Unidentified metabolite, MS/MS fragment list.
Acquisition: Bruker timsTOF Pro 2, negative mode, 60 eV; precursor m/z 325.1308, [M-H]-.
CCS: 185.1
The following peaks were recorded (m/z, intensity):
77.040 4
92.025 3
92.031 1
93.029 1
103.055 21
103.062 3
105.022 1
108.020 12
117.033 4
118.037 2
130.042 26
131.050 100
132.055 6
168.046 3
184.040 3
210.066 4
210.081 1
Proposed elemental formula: C17H18N4O3
Can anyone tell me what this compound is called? N-{1-[(dimethylcarbamoyl)methyl]-1H-pyrazol-4-yl}-2H-chromene-3-carboxamide
Q: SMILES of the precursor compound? CN(C)C(=O)Cn1cc(NC(=O)C2=Cc3ccccc3OC2)cn1
